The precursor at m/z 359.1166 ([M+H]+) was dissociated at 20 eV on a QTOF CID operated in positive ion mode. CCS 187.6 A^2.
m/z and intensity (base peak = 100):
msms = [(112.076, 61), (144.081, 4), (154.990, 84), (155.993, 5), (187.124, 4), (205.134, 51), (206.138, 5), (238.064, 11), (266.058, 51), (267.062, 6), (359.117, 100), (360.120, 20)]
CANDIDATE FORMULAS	C17H18N4O3S (-1.8 ppm), C19H19ClN2O3 (+2.5 ppm), C13H14N10OS (+5.7 ppm), C23H19O2P (-8.2 ppm); 105 CHNOPSFCl formulas within 10 ppm
FORMULA	C19H19ClN2O3
FRAGMENTS	266.058 C13H13ClNO3+, 238.064 C12H13ClNO2+, 205.134 C12H17N2O+, 154.990 C7H4ClO2+, 112.076 C6H10NO+
SMILES	O=C(Nc1ccccc1)C1CCN(C(=O)c2ccc(O)c(Cl)c2)CC1
